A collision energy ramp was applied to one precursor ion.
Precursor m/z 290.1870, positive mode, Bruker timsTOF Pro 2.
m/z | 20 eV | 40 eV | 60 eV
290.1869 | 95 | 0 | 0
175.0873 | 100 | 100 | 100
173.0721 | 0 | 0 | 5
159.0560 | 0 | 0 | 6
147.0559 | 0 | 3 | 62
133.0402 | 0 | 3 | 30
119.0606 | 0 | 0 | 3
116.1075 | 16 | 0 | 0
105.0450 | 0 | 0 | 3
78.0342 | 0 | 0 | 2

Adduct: [M+H]+
Formula: C16H23N3O2
Smiles: CCOC1CCN(C(=O)Nc2cnc3c(c2)CCCC3)C1
Name: (3S)-3-ethoxy-N-(5,6,7,8-tetrahydroquinolin-3-yl)pyrrolidine-1-carboxamide
